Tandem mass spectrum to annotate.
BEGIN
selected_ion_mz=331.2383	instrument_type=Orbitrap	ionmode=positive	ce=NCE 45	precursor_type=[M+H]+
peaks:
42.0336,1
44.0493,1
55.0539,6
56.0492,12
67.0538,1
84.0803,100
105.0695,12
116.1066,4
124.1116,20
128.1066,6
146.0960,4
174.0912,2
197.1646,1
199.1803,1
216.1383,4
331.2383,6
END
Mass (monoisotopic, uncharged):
330.2307
For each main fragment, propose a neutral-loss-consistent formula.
124.1116 C8H14N+; 105.0695 C8H9+; 84.0803 C5H10N+
Deduce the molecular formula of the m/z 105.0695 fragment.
C8H9+
For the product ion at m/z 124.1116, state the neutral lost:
C12H17NO2
What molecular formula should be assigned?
C20H30N2O2
2D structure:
COC1CCN(C2CCN(C(=O)Cc3cccc(C)c3)CC2)CC1
